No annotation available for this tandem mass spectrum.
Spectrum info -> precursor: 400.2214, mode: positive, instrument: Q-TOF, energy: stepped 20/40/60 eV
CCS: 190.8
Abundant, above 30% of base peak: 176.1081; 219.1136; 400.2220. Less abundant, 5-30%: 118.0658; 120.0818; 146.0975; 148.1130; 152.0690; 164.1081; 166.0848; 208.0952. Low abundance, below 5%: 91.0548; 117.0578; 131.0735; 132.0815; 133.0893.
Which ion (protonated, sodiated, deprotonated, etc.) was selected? [M+H]+. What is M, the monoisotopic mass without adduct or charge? 399.2134. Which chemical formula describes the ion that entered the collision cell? C20H29F3N3O2+. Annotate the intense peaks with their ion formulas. 219.1136 C12H15N2O2+; 208.0952 C9H13F3NO+; 166.0848 C7H11F3N+; 152.0690 C6H9F3N+; 131.0735 C9H9N+; 117.0578 C8H7N+. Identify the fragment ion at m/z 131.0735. C9H9N+. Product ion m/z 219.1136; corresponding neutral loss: C8H14F3N. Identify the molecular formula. C20H28F3N3O2. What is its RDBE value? 7. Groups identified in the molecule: aniline nitrogen, urea, benzene ring, piperidine, morpholine, trifluoromethyl. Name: 3,3-dimethyl-N-{[2-(morpholin-4-yl)phenyl]methyl}-4-(trifluoromethyl)piperidine-1-carboxamide. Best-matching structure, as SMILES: CC1(C)CN(C(=O)NCc2ccccc2N2CCOCC2)CCC1C(F)(F)F.
